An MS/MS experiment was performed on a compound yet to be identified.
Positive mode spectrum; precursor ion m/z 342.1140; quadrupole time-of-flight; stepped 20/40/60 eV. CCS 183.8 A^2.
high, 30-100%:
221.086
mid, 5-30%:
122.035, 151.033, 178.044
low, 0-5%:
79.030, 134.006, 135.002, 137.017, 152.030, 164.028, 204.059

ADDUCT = [M+H]+
FORMULA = C15H15N7OS
SMILES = O=C(Nc1ccncn1)N1CCN(c2ncnc3sccc23)CC1
NAME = N-(pyrimidin-4-yl)-4-{thieno[2,3-d]pyrimidin-4-yl}piperazine-1-carboxamide
